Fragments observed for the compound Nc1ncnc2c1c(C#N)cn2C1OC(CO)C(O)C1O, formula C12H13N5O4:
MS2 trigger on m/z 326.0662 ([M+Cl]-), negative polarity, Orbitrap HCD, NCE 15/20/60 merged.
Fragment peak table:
77.0141 2
116.0249 3
131.0361 6
158.0470 100
290.0890 17
326.0651 38
